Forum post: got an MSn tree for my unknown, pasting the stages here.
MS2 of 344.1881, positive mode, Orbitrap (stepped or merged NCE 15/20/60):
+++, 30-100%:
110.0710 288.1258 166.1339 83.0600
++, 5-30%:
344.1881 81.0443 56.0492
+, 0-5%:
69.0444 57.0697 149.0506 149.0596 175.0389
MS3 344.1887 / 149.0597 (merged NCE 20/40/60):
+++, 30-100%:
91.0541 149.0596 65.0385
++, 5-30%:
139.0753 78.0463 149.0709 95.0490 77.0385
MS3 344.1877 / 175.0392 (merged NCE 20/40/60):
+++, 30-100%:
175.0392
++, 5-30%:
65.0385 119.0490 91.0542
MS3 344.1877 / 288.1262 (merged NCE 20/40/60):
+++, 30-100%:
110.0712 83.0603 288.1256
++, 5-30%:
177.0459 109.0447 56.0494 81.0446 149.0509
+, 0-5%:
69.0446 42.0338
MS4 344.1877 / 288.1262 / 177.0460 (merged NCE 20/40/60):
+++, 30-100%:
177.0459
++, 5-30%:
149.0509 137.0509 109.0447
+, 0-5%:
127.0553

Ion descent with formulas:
C18H23FN5O+, minus C4H8 gives C14H15FN5O+, minus C5H9N3 gives C9H6FN2O+
Adduct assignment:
[M+H]+
Empirical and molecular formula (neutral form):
C18H22FN5O
Predicted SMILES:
Cc1cc(-c2noc(C(C)Nc3cnn(C(C)(C)C)c3)n2)ccc1F
